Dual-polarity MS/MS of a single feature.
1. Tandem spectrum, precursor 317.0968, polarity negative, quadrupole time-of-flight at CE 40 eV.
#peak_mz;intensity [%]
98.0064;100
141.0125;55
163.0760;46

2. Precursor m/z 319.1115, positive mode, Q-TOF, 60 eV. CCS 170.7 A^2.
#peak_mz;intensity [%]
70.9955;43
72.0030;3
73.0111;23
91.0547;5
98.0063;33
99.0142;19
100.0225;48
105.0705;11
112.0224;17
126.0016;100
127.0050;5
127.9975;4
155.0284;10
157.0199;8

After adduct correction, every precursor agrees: 318.1041 from 317.0968 as [M-H]-; 318.1042 from 319.1115 as [M+H]+.
FORMULA: C16H18N2O3S
FRAGMENTS: from the [M+H]+ precursor, 126.0016 C5H4NOS+, 105.0705 C8H9+, 100.0225 C4H6NS+, 99.0142 C4H5NS+, 98.0063 C4H4NS+
SMILES: c1(CC(CNC(=O)c2scnc2C)C(=O)O)ccc(C)cc1
